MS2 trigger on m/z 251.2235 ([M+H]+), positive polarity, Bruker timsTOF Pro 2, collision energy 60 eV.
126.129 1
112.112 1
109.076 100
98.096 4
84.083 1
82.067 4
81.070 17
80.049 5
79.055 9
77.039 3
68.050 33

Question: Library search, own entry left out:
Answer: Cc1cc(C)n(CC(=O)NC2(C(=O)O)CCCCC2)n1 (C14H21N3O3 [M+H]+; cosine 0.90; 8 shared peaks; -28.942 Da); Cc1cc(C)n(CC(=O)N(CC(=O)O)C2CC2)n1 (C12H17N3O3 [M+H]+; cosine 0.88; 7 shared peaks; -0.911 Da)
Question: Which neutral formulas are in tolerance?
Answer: C14H26N4 (+1.9 ppm), C11H27FN4O (-2.7 ppm)
Question: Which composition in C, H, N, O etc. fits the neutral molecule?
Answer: C14H26N4
Question: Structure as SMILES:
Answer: N(Cc1c(C)n[nH]c1C)CC1(N(C)C)CCCC1
